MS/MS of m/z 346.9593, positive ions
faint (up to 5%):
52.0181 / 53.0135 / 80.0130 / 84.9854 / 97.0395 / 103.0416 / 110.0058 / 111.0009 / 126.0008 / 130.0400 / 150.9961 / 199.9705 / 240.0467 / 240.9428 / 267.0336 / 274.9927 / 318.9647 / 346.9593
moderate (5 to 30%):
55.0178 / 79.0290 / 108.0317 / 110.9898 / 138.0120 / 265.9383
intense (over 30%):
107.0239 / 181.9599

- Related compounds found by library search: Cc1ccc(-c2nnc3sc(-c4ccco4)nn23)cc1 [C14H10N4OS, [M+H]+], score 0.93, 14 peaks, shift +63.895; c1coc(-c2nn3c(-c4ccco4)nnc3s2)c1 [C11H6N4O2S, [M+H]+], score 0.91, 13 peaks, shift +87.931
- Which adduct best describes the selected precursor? [M+H]+
- Deduce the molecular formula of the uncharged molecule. C13H7BrN4OS
- List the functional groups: benzene ring, furan, aryl bromide
- Enter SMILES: Brc1ccccc1-c1nnc2sc(-c3ccco3)nn12
- Instrument: Orbitrap ID-X
- Energy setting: 45% (normalized)
